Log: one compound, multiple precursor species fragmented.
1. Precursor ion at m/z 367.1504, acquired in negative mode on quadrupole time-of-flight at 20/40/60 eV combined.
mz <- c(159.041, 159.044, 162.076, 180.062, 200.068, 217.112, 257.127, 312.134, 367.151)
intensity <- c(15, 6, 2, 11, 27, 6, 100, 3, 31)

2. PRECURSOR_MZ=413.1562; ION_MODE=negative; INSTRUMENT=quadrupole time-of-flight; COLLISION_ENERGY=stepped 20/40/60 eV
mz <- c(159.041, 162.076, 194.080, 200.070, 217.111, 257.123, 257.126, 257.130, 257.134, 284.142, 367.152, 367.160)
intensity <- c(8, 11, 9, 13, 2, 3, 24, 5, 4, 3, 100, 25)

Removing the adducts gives 368.1577 from 367.1504 as [M-H]-; 368.1580 from 413.1562 as [M+HCOO]-.
Elemental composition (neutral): C16H19F3N6O
Fragmentation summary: from the [M+HCOO]- precursor, 367.152 C16H18F3N6O-; 257.126 C13H16F3N2-; 200.070 C10H9F3N-
Structure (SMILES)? Cc1cc(C(F)(F)F)ccc1CN1CCN(C(=O)Cn2cnnn2)CC1
